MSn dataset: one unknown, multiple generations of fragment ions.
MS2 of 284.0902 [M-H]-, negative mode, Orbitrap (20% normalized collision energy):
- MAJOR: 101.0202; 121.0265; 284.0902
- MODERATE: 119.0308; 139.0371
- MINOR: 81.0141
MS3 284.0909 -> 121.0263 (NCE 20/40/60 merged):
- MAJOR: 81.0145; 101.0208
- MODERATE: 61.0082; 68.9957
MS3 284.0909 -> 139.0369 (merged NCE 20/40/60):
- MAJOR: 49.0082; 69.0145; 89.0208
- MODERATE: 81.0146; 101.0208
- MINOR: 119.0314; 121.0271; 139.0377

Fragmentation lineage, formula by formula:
C14H13F3NO2- -(C9H9NO2)-> C5H4F3-
1. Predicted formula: C14H14F3NO2
2. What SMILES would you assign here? O=C(O)C12CN(Cc3ccccc3)CC1(C(F)(F)F)C2
